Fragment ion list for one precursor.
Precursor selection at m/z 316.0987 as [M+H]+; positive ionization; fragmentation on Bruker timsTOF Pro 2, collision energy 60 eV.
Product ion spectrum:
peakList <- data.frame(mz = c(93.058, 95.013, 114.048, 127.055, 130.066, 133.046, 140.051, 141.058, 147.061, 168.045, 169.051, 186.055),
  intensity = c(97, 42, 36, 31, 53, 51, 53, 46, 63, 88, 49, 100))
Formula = C17H14FNO4
Smiles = O=C(O)C1(C(=O)Nc2ccc(Oc3cccc(F)c3)cc2)CC1
